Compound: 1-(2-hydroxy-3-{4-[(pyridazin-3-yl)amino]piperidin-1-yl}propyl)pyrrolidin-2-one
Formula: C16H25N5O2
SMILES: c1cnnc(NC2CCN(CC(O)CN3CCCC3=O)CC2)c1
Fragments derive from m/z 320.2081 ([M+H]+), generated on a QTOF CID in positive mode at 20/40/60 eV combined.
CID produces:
| m/z | rel. int. |
|---|---|
| 320.2086 | 100 |
| 142.0871 | 73 |
| 98.0607 | 39 |
| 162.1033 | 15 |
| 225.1603 | 11 |
| 70.0655 | 8 |
| 217.1445 | 7 |
| 223.1442 | 6 |
| 134.0721 | 5 |
| 108.0563 | 4 |
| 86.0605 | 4 |
| 122.0975 | 4 |
| 124.0763 | 4 |
| 148.0876 | 4 |
| 98.0973 | 3 |
| 302.1978 | 2 |
Collision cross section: 171.7
